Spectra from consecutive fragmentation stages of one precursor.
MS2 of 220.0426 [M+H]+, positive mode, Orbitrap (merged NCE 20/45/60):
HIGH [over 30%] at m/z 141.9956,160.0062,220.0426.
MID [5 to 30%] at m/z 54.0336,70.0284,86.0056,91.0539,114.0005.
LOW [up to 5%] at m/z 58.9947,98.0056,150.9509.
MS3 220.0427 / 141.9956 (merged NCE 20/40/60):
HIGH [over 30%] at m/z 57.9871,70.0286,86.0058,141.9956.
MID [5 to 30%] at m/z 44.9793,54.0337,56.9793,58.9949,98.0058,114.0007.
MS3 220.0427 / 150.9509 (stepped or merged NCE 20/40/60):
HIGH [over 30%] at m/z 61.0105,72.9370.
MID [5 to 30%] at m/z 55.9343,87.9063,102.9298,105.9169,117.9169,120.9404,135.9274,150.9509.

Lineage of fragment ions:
C11H10NO2S+, minus C6H6 gives C5H4NO2S+
{"formula": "C11H9NO2S", "smiles": "O=C(O)c1cnc(Cc2ccccc2)s1"}
